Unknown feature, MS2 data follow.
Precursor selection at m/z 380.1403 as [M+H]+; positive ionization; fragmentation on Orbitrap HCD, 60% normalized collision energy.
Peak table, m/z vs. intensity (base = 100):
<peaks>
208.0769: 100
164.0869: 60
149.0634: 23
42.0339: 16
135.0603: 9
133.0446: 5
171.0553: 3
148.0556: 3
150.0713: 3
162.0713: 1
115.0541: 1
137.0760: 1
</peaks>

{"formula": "C21H18FN3O3", "smiles": "COC(=O)N1CCc2ccc(F)cc2C1C(=O)Nc1cccc2cccnc12"}
